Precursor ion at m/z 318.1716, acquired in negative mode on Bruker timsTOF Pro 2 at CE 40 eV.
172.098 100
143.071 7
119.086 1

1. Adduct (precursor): [M-H]-
2. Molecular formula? C18H25NO4
3. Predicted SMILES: Cc1ccc(CC(=O)NCC(C(=O)O)C2CCOCC2)cc1C
4. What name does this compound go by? 3-[2-(3,4-dimethylphenyl)acetamido]-2-(oxan-4-yl)propanoic acid
